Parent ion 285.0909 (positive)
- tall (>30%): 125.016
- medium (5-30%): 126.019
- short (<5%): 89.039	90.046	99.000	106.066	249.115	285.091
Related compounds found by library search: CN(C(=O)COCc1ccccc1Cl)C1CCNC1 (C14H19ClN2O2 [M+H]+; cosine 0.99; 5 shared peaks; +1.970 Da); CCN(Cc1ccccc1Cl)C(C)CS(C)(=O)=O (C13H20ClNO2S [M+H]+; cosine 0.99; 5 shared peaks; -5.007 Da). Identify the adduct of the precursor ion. [M+H]+. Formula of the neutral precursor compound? C15H13ClN4. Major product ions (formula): 125.016 C7H6Cl+; 89.039 C7H5+. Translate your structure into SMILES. c12ccccc1nc(N)nc2NCc1ccc(Cl)cc1. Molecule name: N4-[(4-chlorophenyl)methyl]quinazoline-2,4-diamine. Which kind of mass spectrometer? Bruker timsTOF Pro 2. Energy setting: 40 eV. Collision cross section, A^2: 169.8.
